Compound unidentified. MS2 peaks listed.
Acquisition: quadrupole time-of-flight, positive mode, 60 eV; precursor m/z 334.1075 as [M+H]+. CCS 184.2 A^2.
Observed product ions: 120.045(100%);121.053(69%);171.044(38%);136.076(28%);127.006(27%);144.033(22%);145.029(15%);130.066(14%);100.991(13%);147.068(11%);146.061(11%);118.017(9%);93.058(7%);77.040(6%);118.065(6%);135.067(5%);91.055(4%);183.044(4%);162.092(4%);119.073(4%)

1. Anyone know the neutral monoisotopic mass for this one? 333.0993
2. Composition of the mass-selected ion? C15H17ClN5O2+
3. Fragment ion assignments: 171.044 C11H7O2+; 146.061 C9H8NO+; 145.029 C9H5O2+; 136.076 C8H10NO+; 130.066 C9H8N+; 120.045 C7H6NO+; 93.058 C6H7N+; 77.040 C6H5+
4. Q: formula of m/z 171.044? C11H7O2+
5. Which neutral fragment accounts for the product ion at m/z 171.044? C4H10ClN5
6. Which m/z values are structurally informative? 77.040 = phenyl
7. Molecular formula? C15H16ClN5O2
8. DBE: 10
9. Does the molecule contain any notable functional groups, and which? lactam, methoxy, aniline nitrogen, benzene ring, pyrimidine, aryl chloride
10. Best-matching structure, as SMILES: COc1ccccc1N1CCC(Nc2ncnc(N)c2Cl)C1=O
